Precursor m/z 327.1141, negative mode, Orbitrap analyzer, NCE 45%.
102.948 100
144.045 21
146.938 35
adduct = [M-H]-
candidate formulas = C21H16N2O2 (+0.6 ppm), C15H21ClF4O (-1.0 ppm), C18H20ClF3 (+2.5 ppm), C10H19ClF2N6O2 (-3.8 ppm), C20H21ClO2 (-5.0 ppm); 31 CHNOPSFCl formulas within 5 ppm
formula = C21H16N2O2
precursor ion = C21H15N2O2-
smiles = O=C(NCc1cncc(-c2ccco2)c1)c1cccc2ccccc12
